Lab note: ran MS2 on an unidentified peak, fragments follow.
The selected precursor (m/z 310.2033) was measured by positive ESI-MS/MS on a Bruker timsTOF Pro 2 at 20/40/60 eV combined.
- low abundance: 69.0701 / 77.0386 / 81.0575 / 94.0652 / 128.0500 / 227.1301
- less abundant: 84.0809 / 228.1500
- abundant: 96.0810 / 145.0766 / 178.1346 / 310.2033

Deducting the [M+H]+ adduct from the precursor gives 310.2033 - 1.0073 = 309.1960 Da.
For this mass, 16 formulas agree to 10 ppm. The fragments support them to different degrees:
C15H24FN5O -1.5 ppm, 92%
C18H23N5 +2.2 ppm, 100%
C17H28ClN3 -3.7 ppm, 70%
C10H27N7O2S +4.3 ppm, 57%
C15H27N5S -8.7 ppm, 92%
Since C18H23N5 explains more fragment intensity than any rival, it was chosen (+2.2 ppm, RDBE 10).
The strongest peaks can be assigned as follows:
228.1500 C14H18N3+, loss of C4H6N2
178.1346 C10H16N3+, loss of C8H8N2
145.0766 C9H9N2+, loss of C9H15N3
96.0810 C6H10N+, loss of C12H14N4
84.0809 C5H10N+, loss of C13H14N4
Parts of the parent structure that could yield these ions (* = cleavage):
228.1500 *CC1CCCN1Cc1nc2ccccc2n1C
178.1346 *CN1CCCC1Cn1cc(C)cn1
145.0766 *Cc1nc2ccccc2n1C
96.0810 *CC1CCCN1C*
On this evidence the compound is 1-methyl-2-({2-[(4-methyl-1H-pyrazol-1-yl)methyl]pyrrolidin-1-yl}methyl)-1H-1,3-benzodiazole (C18H23N5), SMILES Cc1cnn(CC2CCCN2Cc2nc3ccccc3n2C)c1.
